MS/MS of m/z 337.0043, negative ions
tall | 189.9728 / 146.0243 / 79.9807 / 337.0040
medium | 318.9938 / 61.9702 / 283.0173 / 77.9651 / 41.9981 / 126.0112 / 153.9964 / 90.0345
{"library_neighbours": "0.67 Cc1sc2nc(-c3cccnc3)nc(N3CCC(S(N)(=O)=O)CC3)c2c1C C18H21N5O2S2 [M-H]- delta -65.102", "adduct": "[M-H]-", "candidate_formulas": "C9H11ClF4N2O3S (+0.2 ppm), C11H9ClF2N2O6 (-0.4 ppm), C13H13Cl2FO5 (-2.5 ppm), C12H13ClF2N2OS2 (-3.0 ppm), C14H11ClN2O4S (-3.6 ppm); 61 CHNOPSFCl formulas within 5 ppm", "formula": "C14H11ClN2O4S", "fragments": "189.9728 C6H5ClNO2S-; 146.0243 C8H4NO2-; 79.9807 H2NO2S-", "rdbe": "10", "smiles": "NS(=O)(=O)c1cc(C2(O)NC(=O)c3ccccc32)ccc1Cl", "name": "chlorthalidone", "instrument": "Orbitrap ID-X", "collision_energy": "NCE 20/30/60 merged"}
